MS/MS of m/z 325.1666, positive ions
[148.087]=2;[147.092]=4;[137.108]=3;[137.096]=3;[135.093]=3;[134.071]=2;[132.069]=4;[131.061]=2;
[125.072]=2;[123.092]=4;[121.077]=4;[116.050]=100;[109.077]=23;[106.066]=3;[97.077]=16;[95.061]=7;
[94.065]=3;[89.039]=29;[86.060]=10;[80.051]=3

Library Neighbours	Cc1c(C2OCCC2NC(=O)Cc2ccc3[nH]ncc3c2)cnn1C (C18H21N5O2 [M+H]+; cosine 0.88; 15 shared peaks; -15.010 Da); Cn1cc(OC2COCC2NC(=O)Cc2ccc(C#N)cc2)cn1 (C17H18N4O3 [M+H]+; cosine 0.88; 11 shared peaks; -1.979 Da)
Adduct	[M+H]+
Formula	C18H20N4O2
Precursor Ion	C18H21N4O2+
Smiles	Cc1c(C2OCCC2NC(=O)Cc2ccc(C#N)cc2)cnn1C
Name	2-(4-cyanophenyl)-N-[(2R,3S)-2-(1,5-dimethyl-1H-pyrazol-4-yl)oxolan-3-yl]acetamide
Instrument	Bruker timsTOF Pro 2
Collision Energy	60 eV
Ccs	179.8
